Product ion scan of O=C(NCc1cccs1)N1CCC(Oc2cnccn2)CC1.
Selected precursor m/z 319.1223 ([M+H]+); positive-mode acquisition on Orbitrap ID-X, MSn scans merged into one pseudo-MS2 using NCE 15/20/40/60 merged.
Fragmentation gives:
41.039 | 7 <C3H5+>
44.979 | 20
53.039 | 42 <C4H5+>
55.054 | 18 <C4H7+>
56.013 | 9 <C2H2NO+>
56.049 | 16 <C3H6N+>
65.038 | 3 <C5H5+>
67.054 | 38 <C5H7+>
68.979 | 4
84.081 | 40 <C5H10N+>
97.011 | 100 <C5H5S+>
110.060 | 30 <C6H8NO+>
127.086 | 10 <C6H11N2O+>
139.087 | 30 <C7H11N2O+>
157.097 | 3 <C7H13N2O2+>
180.984 | 6
223.090 | 15 <C11H15N2OS+>
319.123 | 4 <C15H19N4O2S+>
